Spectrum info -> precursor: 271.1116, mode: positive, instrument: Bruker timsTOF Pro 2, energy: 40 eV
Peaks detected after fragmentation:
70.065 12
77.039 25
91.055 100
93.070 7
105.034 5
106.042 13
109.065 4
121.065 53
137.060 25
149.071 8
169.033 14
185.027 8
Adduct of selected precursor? [M+H]+
Best-fit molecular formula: C12H18N2O3S
What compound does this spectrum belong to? 4-methoxy-3-methyl-N-(pyrrolidin-3-yl)benzene-1-sulfonamide
Structure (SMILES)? COc1ccc(S(=O)(=O)NC2CCNC2)cc1C
